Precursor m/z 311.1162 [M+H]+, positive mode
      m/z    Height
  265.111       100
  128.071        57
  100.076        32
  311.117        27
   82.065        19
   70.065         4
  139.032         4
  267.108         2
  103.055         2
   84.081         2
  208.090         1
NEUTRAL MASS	310.1084
FORMULA	C15H19ClN2O3
NEUTRAL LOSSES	CH2O2 (formic acid (or H2O + CO)) to 265.111
SMILES	Clc1ccc(CCNC(=O)CN2CCCC2C(=O)O)cc1
INSTRUMENT	Bruker timsTOF Pro 2
COLLISION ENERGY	20/40/60 eV combined
CCS	167.6
